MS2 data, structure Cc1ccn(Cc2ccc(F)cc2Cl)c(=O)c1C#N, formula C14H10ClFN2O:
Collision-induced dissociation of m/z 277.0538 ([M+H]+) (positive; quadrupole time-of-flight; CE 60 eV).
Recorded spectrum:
- 83.0297 | 12
- 107.0296 | 55
- 108.0370 | 40
- 116.9908 | 18
- 123.0003 | 4
- 143.0062 | 100
Ion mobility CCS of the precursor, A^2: 158.8
